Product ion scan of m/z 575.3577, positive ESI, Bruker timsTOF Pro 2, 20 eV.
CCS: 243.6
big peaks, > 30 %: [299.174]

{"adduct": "[2M+Na]+", "formula": "C16H24N2O2", "fragments": "299.174 C16H24N2NaO2+"}
